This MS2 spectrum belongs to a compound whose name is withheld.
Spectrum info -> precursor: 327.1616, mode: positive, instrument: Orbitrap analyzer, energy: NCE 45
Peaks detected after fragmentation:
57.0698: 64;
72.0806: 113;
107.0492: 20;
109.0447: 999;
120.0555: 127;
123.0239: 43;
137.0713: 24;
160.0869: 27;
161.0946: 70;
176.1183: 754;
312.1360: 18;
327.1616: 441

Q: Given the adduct [M+H]+, what is the neutral mass? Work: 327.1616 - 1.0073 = 326.1543 Da.
formula_candidates=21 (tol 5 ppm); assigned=C18H19FN4O; error=+0.1 ppm; rdbe=11
Consistent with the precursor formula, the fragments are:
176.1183 C10H14N3+, loss of C8H6FNO
161.0946 C9H11N3+, loss of C9H9FNO
120.0555 C6H6N3+, loss of C12H14FNO
109.0447 C7H6F+, loss of C11H14N4O; fluorobenzyl
57.0698 C4H9+, loss of C14H11FN4O; butyl cation
What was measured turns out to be CC(C)(C)c1cn2nc(C(=O)NCc3ccccc3F)ccc2n1, i.e. C18H19FN4O.
